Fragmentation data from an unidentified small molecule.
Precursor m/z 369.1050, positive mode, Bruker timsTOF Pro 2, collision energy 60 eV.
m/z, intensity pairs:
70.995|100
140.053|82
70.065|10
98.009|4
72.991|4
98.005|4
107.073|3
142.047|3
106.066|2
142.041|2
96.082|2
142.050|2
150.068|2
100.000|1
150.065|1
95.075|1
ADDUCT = [M+H]+
FRAGMENTS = 140.053 C7H10NS+, 98.005 C4H4NS+
FORMULA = C15H20N4O3S2
SMILES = S(C)(=O)(=O)N1CCc2c(ncn(Cc3csc(C(C)C)n3)c2=O)C1
